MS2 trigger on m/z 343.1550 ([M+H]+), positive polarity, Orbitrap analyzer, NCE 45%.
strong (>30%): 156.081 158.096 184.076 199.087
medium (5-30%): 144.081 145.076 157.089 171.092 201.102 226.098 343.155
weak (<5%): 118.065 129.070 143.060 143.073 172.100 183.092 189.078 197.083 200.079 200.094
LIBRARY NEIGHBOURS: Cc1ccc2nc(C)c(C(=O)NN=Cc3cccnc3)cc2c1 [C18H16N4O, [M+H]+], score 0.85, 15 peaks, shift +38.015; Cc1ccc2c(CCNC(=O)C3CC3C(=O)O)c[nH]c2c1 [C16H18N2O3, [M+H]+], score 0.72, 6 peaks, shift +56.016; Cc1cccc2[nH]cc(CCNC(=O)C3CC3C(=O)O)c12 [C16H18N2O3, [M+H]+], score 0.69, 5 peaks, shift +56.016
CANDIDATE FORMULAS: C21H26S2 (+0.4 ppm), C13H28ClN2O4P (+0.6 ppm), C21H18N4O (-1.0 ppm), C13H20ClFN8 (-1.8 ppm), C18H24F2O2S (+3.6 ppm); 28 CHNOPSFCl formulas within 5 ppm
FORMULA: C21H18N4O
PRECURSOR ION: C21H19N4O+
SMILES: Cc1ccc2nc(C)c(C(=O)NN=Cc3c[nH]c4ccccc34)cc2c1
